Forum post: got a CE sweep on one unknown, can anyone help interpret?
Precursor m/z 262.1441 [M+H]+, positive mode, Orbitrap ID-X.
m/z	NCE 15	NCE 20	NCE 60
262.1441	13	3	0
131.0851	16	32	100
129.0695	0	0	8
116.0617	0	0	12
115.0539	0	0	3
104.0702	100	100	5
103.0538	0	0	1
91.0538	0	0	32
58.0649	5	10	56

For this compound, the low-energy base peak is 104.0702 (C4H10NO2+) and the high-energy base peak is 131.0851 (C10H11+).
Question: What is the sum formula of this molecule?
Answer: C15H19NO3
Question: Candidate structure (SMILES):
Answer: CCN(CC(=O)O)C(=O)Cc1ccc2c(c1)CCC2
